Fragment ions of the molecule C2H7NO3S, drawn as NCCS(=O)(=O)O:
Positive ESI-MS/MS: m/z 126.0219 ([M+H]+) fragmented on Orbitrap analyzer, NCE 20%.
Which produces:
strong (>30%): 44.0494 [C2H6N+] 108.0113 [C2H6NO2S+] 126.0219 [C2H8NO3S+]
